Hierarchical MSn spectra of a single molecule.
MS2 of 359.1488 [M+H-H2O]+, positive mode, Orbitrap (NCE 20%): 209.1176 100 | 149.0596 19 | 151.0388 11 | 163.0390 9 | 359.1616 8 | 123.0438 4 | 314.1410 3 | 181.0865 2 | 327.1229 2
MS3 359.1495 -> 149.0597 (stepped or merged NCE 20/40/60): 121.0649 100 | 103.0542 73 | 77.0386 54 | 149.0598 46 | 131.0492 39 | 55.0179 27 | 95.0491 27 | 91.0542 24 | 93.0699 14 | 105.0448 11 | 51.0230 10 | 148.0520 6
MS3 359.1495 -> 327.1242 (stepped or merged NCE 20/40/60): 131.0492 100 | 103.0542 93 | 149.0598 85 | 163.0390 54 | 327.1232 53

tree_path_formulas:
C20H23O6+ -(C11H14O4)-> C9H9O2+
C20H23O6+ -(CH4O)-> C19H19O5+
formula	C20H24O7
smiles	COc1cc(C(=O)O)ccc1OC(C)Cc1cc(OC)c(OC)c(OC)c1
